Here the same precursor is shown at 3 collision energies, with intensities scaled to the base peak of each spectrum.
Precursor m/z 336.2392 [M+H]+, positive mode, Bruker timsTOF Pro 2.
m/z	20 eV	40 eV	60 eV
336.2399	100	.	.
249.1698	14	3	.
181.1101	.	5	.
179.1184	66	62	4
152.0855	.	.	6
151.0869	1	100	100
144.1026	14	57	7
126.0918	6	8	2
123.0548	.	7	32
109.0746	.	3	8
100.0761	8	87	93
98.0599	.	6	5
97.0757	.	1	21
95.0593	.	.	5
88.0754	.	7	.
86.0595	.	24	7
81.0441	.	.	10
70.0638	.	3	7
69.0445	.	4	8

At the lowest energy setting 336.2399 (C17H30N5O2+) is the base peak; at the highest, 151.0869 (C8H11N2O+) is.
Fragment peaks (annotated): 249.1698 C13H21N4O+; 179.1184 C10H15N2O+; 151.0869 C8H11N2O+; 144.1026 C7H14NO2+; 123.0548 C6H7N2O+; 100.0761 C5H10NO+; 97.0757 C5H9N2+; 86.0595 C4H8NO+. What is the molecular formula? C17H29N5O2. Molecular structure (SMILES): CC1CC(n2nnc3c2CN(CC(O)CN2CCOCC2)CC3)C1.
